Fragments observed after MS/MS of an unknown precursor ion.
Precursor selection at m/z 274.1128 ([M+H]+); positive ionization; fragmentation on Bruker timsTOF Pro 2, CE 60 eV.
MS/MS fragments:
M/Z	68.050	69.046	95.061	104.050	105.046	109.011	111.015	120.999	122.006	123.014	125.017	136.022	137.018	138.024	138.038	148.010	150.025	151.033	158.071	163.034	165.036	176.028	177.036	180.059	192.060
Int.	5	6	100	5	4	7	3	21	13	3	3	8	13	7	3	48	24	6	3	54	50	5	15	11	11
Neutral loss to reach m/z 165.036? C6H9N2
MolecularFormula: C13H15N5S
Substructures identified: thiophene, pyrazole, pyrimidine
Write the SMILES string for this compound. c12cc(CC)sc1ncnc2NCCc1cc[nH]n1
